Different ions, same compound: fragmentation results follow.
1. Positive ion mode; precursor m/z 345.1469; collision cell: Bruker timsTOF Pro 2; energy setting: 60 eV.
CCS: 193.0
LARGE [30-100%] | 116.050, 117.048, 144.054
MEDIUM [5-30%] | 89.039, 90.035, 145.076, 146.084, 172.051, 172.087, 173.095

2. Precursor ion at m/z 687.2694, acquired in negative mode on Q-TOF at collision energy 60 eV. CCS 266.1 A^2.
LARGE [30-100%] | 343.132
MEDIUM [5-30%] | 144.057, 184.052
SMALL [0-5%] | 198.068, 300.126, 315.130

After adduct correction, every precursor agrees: 344.1396 from 345.1469 as [M+H]+, 344.1383 from 687.2694 as [2M-H]-.
1. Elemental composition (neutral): C19H16N6O
2. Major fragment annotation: from the [M+H]+ precursor, 172.087 C10H10N3+; 172.051 C9H6N3O+; 145.076 C9H9N2+; 90.035 C6H4N+; 89.039 C7H5+
3. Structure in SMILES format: c1n[nH]c(-c2cccc(C(=O)Nc3cccc(-c4nccn4C)c3)c2)n1
